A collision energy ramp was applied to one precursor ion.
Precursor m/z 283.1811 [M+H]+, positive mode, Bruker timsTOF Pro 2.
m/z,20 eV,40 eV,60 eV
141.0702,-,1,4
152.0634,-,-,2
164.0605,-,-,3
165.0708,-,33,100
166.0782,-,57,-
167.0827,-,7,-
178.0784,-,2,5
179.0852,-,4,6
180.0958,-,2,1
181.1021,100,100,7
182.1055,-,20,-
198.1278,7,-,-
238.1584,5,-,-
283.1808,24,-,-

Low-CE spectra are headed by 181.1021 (C14H13+); high-CE spectra are headed by 165.0708 (C13H9+).
Q: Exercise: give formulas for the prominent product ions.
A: 181.1021 C14H13+; 166.0782 C13H10+; 165.0708 C13H9+
Q: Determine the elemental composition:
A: C18H22N2O
Q: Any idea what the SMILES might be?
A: CNC(C)C(=O)NCc1cccc(-c2ccc(C)cc2)c1
Q: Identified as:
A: (2S)-N-({4'-methyl-[1,1'-biphenyl]-3-yl}methyl)-2-(methylamino)propanamide
